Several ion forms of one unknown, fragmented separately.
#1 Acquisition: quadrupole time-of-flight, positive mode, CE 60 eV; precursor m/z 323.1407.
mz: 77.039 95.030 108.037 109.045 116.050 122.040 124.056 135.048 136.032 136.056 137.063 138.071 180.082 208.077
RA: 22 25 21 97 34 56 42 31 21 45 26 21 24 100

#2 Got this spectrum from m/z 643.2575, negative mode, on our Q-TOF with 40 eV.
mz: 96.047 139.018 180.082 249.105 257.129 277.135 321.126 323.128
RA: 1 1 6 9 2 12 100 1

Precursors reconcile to 322.1334 from 323.1407 as [M+H]+; 322.1324 from 643.2575 as [2M-H]-.
formula: C16H19FN2O4
fragments: from the [M+H]+ precursor, 208.077 C11H11FNO2+; 136.056 C8H7FN+; 124.056 C7H7FN+; 122.040 C7H5FN+; 109.045 C7H6F+
smiles: O=C(O)C1CCCN1C(=O)c1ccc(N2CCOCC2)c(F)c1
name: (2R)-1-[3-fluoro-4-(morpholin-4-yl)benzoyl]pyrrolidine-2-carboxylic acid
